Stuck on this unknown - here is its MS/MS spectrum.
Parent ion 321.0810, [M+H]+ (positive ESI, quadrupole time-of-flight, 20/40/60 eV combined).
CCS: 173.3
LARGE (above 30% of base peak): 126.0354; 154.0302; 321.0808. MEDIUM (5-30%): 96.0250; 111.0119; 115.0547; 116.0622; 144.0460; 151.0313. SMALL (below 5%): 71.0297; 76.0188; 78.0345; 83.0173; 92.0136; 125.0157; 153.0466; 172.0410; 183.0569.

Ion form [M+H]+; neutral M computed as 321.0810 - 1.0073 = 320.0737.
Formula: C16H14ClFN2O2, +2.9 ppm, RDBE 10 (one of 79 candidates at 10 ppm).
Assigned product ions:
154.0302 C7H5FNO2+, loss of C9H10ClN
151.0313 C9H8Cl+, loss of C7H7FN2O2
126.0354 C6H5FNO+, loss of C10H10ClNO
116.0622 C9H8+, loss of C7H7ClFN2O2
115.0547 C9H7+, loss of C7H8ClFN2O2
96.0250 C5H3FN+, loss of C11H12ClNO2
83.0173 C4H2FN+, loss of C12H13ClNO2
Fragments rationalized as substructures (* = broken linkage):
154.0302 *C(=O)c1ncc(OC)cc1F
151.0313 *CC(C*)c1cccc(Cl)c1
126.0354 *c1ncc(OC)cc1F
96.0250 *c1cnc(*)c(F)c1
The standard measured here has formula C16H14ClFN2O2 and structure COc1cnc(C(=O)N2CC(c3cccc(Cl)c3)C2)c(F)c1.
